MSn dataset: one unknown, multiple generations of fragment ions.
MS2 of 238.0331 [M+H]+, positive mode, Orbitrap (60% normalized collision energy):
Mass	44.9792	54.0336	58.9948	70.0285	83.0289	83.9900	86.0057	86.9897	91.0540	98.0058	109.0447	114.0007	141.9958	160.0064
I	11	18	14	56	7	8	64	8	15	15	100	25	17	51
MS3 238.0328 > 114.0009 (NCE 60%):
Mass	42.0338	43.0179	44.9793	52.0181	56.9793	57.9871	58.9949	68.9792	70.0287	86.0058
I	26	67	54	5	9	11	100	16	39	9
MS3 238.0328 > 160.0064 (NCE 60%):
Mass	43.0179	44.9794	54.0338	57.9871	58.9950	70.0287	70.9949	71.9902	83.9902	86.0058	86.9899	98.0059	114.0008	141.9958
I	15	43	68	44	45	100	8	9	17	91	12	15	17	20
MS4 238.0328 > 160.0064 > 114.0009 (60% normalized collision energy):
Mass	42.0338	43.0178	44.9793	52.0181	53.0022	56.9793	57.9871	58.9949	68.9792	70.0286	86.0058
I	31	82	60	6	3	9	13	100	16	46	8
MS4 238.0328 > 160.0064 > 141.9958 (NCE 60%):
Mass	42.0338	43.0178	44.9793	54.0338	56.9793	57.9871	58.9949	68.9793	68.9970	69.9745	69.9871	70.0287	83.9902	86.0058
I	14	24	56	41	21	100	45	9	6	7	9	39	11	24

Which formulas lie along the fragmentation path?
C11H9FNO2S+ -(C7H5FO)-> C4H4NOS+
{"formula": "C11H8FNO2S", "smiles": "O=C(O)c1cnc(Cc2ccc(F)cc2)s1"}
